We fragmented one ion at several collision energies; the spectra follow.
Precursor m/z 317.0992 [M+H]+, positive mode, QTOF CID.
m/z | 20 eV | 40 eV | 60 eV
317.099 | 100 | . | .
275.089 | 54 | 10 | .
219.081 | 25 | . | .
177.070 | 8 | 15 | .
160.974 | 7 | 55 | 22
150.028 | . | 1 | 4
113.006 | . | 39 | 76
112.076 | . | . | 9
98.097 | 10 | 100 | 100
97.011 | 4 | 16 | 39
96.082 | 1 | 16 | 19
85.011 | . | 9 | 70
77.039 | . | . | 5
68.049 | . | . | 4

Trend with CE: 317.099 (C13H21N2O3S2+) dominant early, 98.097 (C6H12N+) dominant late.
Give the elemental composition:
C13H20N2O3S2
Connectivity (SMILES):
CC(=O)N1CCC(CNS(=O)(=O)c2ccc(C)s2)CC1
